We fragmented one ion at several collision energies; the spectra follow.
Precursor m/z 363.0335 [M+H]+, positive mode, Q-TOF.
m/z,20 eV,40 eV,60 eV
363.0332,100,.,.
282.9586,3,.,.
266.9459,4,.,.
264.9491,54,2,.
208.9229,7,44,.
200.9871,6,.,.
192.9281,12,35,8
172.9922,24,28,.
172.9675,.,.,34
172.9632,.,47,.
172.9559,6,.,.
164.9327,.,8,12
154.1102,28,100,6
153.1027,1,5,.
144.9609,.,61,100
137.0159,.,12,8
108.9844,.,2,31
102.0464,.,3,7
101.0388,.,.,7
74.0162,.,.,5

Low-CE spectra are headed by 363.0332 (C14H17Cl2N2O3S+); high-CE spectra are headed by 144.9609 (C6H3Cl2+).
{"formula": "C14H16Cl2N2O3S", "smiles": "CC(c1nc(C(C)(C)C)no1)S(=O)(=O)c1ccc(Cl)c(Cl)c1"}
